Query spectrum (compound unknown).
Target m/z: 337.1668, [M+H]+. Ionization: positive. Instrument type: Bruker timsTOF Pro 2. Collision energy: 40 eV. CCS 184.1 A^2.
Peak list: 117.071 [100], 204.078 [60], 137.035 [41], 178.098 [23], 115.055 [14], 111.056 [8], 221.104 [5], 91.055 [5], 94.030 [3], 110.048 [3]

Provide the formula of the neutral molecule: C19H20N4O2
Best-matching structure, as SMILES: N#CCCCOc1cccnc1NC(=O)NC1CCc2ccccc21
